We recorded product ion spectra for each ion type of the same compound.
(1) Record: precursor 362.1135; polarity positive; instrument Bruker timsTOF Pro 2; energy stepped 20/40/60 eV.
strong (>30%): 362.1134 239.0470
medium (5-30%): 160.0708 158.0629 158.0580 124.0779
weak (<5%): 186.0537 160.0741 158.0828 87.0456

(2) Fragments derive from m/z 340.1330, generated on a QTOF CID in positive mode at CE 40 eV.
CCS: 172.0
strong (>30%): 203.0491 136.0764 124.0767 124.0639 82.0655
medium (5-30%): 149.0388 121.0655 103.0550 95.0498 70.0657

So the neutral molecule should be 339.1243 from 362.1135 as [M+Na]+, 339.1257 from 340.1330 as [M+H]+.
Formula:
C15H21N3O4S
Main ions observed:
from the [M+Na]+ precursor, 239.0470 C8H12N2NaO3S+, 160.0741 C8H11NNaO+, 158.0629 C7H12NOS+, 158.0580 C8H9NNaO+
Which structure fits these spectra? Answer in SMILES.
CC(NS(=O)(=O)N1CCCC1c1ccco1)c1c(C)noc1C
